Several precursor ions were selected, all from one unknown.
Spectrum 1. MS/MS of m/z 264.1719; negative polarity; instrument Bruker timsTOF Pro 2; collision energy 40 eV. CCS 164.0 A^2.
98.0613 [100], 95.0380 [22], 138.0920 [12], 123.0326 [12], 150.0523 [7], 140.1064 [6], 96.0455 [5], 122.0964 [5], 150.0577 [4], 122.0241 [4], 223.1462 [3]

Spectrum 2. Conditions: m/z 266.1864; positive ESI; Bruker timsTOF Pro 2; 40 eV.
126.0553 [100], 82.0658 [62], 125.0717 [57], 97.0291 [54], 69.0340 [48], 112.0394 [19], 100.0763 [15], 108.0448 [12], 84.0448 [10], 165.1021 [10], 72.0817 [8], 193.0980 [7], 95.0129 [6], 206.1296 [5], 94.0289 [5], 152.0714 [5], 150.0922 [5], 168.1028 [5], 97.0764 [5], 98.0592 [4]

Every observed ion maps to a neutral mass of 265.1792 from 264.1719 as [M-H]-, 265.1791 from 266.1864 as [M+H]+.
- Assigned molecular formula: C14H23N3O2
- Major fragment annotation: from the [M-H]- precursor, 140.1064 C8H14NO-, 138.0920 C8H12NO-, 123.0326 C6H5NO2-, 98.0613 C5H8NO-, 95.0380 C5H5NO-
- What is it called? N'1-(1-cyanobutan-2-yl)-N1-methyl-N1-(propan-2-yl)cyclopropane-1,1-dicarboxamide
- Write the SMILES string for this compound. O=C(NC(CC)CC#N)C1(C(=O)N(C)C(C)C)CC1
